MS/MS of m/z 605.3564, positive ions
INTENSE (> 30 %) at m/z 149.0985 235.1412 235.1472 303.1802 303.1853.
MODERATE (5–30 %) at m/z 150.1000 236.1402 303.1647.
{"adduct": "[2M+H]+", "neutral_mass": "302.1743", "formula": "C16H22N4O2", "groups": "urea, benzene ring, imidazole", "smiles": "CC(C)Oc1ccccc1CNC(=O)NCCn1ccnc1", "instrument": "Bruker timsTOF Pro 2", "collision_energy": "40 eV", "ccs": "234.1"}
